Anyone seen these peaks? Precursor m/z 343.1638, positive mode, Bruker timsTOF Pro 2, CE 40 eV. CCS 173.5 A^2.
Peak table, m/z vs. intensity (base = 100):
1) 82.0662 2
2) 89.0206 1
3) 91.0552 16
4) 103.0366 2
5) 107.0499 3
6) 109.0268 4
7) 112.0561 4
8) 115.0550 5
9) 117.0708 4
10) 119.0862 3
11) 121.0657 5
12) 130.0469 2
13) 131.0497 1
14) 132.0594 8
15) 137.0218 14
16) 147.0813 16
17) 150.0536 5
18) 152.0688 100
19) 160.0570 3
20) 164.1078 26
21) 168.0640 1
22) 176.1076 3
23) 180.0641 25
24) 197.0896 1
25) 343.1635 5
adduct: [M+H]+
fragments: 180.0641 C7H9F3NO+; 152.0688 C6H9F3N+; 150.0536 C6H7F3N+; 137.0218 C5H4F3O+; 112.0561 C6H7FN+; 109.0268 C4H4F3+
formula: C17H21F3N2O2
rdbe: 7
groups: amide; methoxy; tertiary amine; benzene ring; pyrrolidine; trifluoromethyl
smiles: COc1cccc(C2(NC(=O)C3CN(C)CC3C(F)(F)F)CC2)c1
name: (3S,4S)-N-[1-(3-methoxyphenyl)cyclopropyl]-1-methyl-4-(trifluoromethyl)pyrrolidine-3-carboxamide
